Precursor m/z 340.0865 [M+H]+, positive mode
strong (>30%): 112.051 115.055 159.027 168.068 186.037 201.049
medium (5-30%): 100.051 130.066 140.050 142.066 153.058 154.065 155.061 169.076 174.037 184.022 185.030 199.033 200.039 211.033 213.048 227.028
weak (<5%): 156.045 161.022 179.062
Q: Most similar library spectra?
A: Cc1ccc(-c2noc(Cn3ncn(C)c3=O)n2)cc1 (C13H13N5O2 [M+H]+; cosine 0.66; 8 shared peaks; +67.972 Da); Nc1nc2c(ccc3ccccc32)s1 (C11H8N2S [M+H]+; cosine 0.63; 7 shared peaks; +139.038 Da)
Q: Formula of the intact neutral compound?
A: C16H13N5O2S
Q: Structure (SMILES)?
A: c1cccc2ccc3sc(NC(=O)Cn4ncn(C)c4=O)nc3c12
Q: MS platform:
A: Bruker timsTOF Pro 2
Q: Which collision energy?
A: 60 eV
Q: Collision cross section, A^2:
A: 175.0
